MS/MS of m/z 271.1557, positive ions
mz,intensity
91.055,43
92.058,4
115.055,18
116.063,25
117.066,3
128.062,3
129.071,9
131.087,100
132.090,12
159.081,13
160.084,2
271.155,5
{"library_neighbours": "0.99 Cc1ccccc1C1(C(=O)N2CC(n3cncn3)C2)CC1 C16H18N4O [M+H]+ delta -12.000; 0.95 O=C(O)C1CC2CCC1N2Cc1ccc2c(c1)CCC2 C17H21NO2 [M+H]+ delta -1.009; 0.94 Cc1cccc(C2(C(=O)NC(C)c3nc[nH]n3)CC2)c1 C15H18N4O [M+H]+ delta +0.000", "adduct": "[M+H]+", "candidate_formulas": "C15H18N4O (+1.3 ppm), C7H22N6O3S (+3.8 ppm), C14H23ClN2O (-5.4 ppm); 16 CHNOPSFCl formulas within 10 ppm", "formula": "C15H18N4O", "fragments": "159.081 C11H11O+; 131.087 C10H11+; 129.071 C10H9+; 128.062 C10H8+; 116.063 C9H8+; 115.055 C9H7+; 91.055 C7H7+", "groups": "amide, benzene ring", "smiles": "c1(CN(C)C(=O)C2(c3cccc(C)c3)CC2)nnc[nH]1", "instrument": "Bruker timsTOF Pro 2", "collision_energy": "20/40/60 eV combined", "ccs": "164.9"}
